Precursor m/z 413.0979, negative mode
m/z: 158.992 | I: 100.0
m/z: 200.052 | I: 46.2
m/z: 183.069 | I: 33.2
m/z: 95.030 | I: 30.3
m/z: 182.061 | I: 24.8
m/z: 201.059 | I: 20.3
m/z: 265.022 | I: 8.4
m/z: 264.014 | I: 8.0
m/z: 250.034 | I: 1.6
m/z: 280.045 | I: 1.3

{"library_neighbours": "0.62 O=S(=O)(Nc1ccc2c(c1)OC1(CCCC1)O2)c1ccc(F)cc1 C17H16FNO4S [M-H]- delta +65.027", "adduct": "[M-H]-", "neutral_mass": "414.1050", "candidate_formulas": "C11H23ClF4N6S2 (+0.4 ppm), C21H19FN2O4S (+0.5 ppm), C25H19O4P (+7.4 ppm); 237 CHNOPSFCl formulas within 10 ppm", "formula": "C21H19FN2O4S", "precursor_ion": "C21H18FN2O4S-", "fragments": "264.014 C12H7FNO3S-; 158.992 C6H4FO2S-; 95.030 C6H4F-", "smiles": "COc1ccccc1N(CC(=O)Nc1ccccc1)S(=O)(=O)c1ccc(F)cc1", "instrument": "Bruker timsTOF Pro 2", "collision_energy": "60 eV", "ccs": "198.4"}
